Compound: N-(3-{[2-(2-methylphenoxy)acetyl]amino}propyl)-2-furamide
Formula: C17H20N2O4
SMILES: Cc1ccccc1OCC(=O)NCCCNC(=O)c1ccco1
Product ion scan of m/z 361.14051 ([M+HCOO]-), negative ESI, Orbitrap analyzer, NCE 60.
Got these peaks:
strong (>30%): 44.99763 107.04955 [C7H7O-]
medium (5-30%): 41.99799 [CNO-] 132.08102 [C9H10N-]
weak (<5%): 106.06554 [C7H8N-]
